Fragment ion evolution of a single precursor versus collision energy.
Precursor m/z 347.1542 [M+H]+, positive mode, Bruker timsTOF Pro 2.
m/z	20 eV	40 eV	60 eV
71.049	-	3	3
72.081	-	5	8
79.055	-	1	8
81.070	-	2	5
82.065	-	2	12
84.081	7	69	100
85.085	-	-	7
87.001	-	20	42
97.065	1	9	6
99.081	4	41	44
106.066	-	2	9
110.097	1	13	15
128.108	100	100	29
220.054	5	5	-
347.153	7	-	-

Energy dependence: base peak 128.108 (C7H14NO+) at low CE -> 84.081 (C5H10N+) at high CE.
Formula	C17H22N4O2S
Smiles	Cc1ccc(NC(=O)c2nnc(CNC(C)C3CCCO3)s2)cc1
